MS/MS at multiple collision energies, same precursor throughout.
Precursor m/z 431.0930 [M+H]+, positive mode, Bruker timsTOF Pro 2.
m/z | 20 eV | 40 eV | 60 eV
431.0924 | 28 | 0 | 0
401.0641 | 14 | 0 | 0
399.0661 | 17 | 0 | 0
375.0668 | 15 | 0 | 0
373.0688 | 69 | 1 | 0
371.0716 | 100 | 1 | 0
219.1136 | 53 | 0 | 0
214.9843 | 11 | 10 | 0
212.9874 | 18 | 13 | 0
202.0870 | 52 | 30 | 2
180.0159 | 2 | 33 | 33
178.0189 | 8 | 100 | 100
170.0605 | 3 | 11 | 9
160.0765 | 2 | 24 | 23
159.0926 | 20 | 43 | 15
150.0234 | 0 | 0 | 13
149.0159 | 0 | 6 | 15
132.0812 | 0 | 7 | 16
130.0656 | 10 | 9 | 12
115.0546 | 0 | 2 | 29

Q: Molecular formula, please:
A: C22H20Cl2N2O3
Q: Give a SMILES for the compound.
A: c1(C2CC2C(=O)NC(Cc2c[nH]c3ccccc23)C(=O)OC)ccc(Cl)cc1Cl
